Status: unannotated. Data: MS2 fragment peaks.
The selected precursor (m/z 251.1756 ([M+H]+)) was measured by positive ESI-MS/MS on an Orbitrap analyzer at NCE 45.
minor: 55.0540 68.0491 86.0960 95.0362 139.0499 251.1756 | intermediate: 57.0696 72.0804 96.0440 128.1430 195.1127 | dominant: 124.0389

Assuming [M+H]+, subtracting the adduct gives 251.1756 - 1.0073 = 250.1683 Da for the neutral.
My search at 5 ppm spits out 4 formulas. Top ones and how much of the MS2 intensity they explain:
C14H22N2O2 +0.8 ppm, 100%
C7H22N8S -2.0 ppm, 20%
C11H23FN2O3 -3.8 ppm, 27%
C9H23ClN6 +4.2 ppm, 27%
Unlike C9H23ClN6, C14H22N2O2 can explain m/z 96.0440, namely as C5H6NO+.
Best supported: C14H22N2O2, mass error +0.8 ppm, RDBE 5.
Taking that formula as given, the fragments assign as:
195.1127 C10H15N2O2+, loss of butene (C4H8)
128.1430 C8H18N+, loss of C6H5NO2
124.0389 C6H6NO2+, loss of C8H17N
96.0440 C5H6NO+, loss of C9H17NO
95.0362 C5H5NO+, loss of C9H18NO
72.0804 C4H10N+, loss of C10H13NO2
57.0696 C4H9+, loss of C10H14N2O2; butyl cation
Candidate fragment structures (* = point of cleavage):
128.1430 *N(CC(C)C)CC(C)C
124.0389 *C(=O)c1cncc(O)c1
96.0440 *c1cncc(O)c1
95.0362 *c1cncc(O)c1
Correct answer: CC(C)CN(CC(C)C)C(=O)c1cncc(O)c1 with formula C14H22N2O2
